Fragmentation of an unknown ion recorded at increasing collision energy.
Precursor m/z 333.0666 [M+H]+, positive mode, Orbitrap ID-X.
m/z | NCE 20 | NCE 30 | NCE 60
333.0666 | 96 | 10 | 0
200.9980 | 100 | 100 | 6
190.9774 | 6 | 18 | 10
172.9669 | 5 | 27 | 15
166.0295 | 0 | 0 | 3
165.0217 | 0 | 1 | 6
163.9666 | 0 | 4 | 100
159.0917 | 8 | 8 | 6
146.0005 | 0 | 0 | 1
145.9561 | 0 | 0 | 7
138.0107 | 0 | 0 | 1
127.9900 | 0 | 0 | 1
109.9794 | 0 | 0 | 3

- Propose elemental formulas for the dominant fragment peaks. 200.9980 C8H7Cl2N2+; 172.9669 C6H3Cl2N2+
- Which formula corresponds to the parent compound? C16H14Cl2N4
- Give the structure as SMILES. Cc1nc2ccccc2n1C1CN(c2ncc(Cl)cc2Cl)C1
